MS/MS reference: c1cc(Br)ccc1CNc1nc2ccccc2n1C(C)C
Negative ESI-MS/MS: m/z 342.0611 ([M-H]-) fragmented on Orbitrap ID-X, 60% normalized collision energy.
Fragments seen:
78.918	109	Br-
131.048	999	C7H5N3-
144.056	29	C8H6N3-
300.014	53	C14H11BrN3-
